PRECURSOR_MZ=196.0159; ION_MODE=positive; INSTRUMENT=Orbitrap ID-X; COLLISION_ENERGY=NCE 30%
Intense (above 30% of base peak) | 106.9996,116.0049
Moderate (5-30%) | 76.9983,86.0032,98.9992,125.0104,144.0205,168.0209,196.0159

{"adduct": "[M+H-H2O]+", "formula": "C9H8ClNO3", "fragments": "168.0209 C8H7ClNO+; 144.0205 C6H7ClNO+", "smiles": "CC(=O)Nc1ccc(Cl)c(C(=O)O)c1", "name": "5-acetamido-2-chlorobenzoic acid"}
